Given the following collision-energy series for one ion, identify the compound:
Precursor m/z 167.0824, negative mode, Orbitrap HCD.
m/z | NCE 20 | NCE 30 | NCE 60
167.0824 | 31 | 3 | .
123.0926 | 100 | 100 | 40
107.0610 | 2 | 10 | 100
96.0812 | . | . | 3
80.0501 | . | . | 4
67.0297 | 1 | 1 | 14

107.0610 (C6H7N2-) becomes the base peak at high energy, while 123.0926 (C7H11N2-) holds that role at low energy.
Adduct: [M-H]-
Formula: C8H12N2O2
Smiles: CC(C)(C)c1[nH]cnc1C(=O)O
